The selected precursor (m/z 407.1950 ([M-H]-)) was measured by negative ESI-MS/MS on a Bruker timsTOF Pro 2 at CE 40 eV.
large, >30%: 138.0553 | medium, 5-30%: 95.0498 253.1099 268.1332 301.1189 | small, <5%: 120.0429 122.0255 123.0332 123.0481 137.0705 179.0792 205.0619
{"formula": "C24H28N2O4", "name": "N-{1-[(2,5-dimethylfuran-3-yl)formamido]-3-phenylbutan-2-yl}-2,5-dimethylfuran-3-carboxamide", "smiles": "Cc1cc(C(=O)NCC(NC(=O)c2cc(C)oc2C)C(C)c2ccccc2)c(C)o1"}
